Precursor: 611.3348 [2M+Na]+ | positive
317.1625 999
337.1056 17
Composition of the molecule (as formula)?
C19H22N2O
Instrument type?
Bruker timsTOF Pro 2
Energy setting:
20 eV
Collision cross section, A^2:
292.3
